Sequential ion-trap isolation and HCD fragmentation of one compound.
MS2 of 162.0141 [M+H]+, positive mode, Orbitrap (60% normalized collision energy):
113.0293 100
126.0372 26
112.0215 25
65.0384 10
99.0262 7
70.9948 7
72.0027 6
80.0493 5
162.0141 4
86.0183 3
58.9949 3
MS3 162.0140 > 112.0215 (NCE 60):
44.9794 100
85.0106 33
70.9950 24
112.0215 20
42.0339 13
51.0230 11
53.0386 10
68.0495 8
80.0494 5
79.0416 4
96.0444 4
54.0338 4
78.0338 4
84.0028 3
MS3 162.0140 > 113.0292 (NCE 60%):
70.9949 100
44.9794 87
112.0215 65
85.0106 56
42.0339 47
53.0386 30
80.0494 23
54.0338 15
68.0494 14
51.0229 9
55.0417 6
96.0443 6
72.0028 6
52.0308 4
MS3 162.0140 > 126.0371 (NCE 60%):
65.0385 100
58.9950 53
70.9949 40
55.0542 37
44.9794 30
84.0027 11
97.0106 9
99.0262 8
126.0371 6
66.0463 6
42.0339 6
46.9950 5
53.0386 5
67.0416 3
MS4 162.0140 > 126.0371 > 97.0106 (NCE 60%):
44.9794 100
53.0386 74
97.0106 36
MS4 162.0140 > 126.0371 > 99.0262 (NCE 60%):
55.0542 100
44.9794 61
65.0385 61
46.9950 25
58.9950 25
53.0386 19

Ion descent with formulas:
C6H9ClNS+ -(CH3Cl)-> C5H6NS+
C6H9ClNS+ -(CH2Cl)-> C5H7NS+
C6H9ClNS+ -(ClH)-> C6H8NS+ -(CH3N)-> C5H5S+
C6H9ClNS+ -(ClH)-> C6H8NS+ -(CHN)-> C5H7S+
FORMULA	C6H8ClNS
SMILES	Cc1ncsc1CCCl
NAME	Clomethiazole
